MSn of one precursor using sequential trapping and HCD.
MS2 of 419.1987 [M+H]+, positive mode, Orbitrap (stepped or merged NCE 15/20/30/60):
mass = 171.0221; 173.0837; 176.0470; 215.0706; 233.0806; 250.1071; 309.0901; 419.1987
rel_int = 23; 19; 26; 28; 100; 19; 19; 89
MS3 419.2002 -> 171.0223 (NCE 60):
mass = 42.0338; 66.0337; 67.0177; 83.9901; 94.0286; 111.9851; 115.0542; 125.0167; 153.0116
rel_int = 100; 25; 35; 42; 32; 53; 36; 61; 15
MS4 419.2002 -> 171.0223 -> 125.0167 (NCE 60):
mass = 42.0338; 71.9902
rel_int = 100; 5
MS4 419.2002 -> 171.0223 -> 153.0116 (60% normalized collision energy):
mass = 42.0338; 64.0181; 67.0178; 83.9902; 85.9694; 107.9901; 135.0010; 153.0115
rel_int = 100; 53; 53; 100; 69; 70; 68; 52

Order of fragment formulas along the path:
C22H31N2O4S+ -(C16H24O2)-> C6H7N2O2S+ -(CH2O2)-> C5H5N2S+
C22H31N2O4S+ -(C16H24O2)-> C6H7N2O2S+ -(H2O)-> C6H5N2OS+
{"formula": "C22H30N2O4S", "name": "3,4-dimethylcyclohexyl 4-(2,5-dimethoxyphenyl)-6-methyl-2-thioxo-1,2,3,4-tetrahydropyrimidine-5-carboxylate", "smiles": "COc1ccc(OC)c(C2NC(=S)NC(C)=C2C(=O)OC2CCC(C)C(C)C2)c1"}
